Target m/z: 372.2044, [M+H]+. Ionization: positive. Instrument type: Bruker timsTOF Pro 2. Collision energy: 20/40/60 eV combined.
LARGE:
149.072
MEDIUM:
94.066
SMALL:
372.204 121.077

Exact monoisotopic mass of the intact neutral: 371.1957
Candidate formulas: C9H23F6N9 (-2.5 ppm), C19H25N5O3 (+3.7 ppm), C16H35ClNO4P (-5.7 ppm), C16H27ClFN7 (-7.9 ppm); 48 CHNOPSFCl formulas within 10 ppm
Elemental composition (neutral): C19H25N5O3
Give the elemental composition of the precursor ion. C19H26N5O3+
What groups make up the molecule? amide; pyridine; piperidine
Identify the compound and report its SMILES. CN(C)c1ccc(C(=O)N2CCCCC2c2nnc(C3CCCO3)o2)cn1
